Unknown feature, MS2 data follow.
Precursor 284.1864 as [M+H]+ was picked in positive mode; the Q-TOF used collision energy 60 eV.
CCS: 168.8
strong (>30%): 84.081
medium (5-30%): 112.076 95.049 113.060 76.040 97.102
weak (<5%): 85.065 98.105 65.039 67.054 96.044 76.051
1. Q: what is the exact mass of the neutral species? 283.1784
2. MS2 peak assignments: 113.060 C6H9O2+; 112.076 C6H10NO+; 97.102 C7H13+; 95.049 C6H7O+; 85.065 C5H9O+; 84.081 C5H10N+; 76.040 C2H6NO2+
3. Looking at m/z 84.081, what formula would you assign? C5H10N+
4. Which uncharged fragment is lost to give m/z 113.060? C9H17NO2
5. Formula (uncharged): C15H25NO4
6. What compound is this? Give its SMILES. CC1CCC(OCC(=O)NC(C)(C(=O)O)C2CC2)CC1
